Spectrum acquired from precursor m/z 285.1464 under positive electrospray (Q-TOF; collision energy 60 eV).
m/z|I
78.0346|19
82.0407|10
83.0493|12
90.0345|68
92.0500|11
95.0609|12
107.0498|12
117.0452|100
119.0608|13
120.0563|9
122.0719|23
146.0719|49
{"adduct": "[M+H]+", "formula": "C14H16N6O", "smiles": "Cc1ccc(NCC2CCOC2c2ncn[nH]2)nc1C#N", "name": "3-methyl-6-({[(2S,3S)-2-(1H-1,2,4-triazol-5-yl)oxolan-3-yl]methyl}amino)pyridine-2-carbonitrile"}
